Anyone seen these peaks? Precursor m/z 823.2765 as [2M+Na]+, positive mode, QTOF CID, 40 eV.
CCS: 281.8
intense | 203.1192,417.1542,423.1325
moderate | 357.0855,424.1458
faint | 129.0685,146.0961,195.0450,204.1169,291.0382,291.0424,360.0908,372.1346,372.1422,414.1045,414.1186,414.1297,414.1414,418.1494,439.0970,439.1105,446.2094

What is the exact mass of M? 400.1423
Top-ranked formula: C24H20N2O4
RDBE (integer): 16
Which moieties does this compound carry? imide, benzene ring
Structure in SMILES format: O=C1C2C3C=CC(C3)C2C(=O)N1c1cccc(N2C(=O)C3C4C=CC(C4)C3C2=O)c1
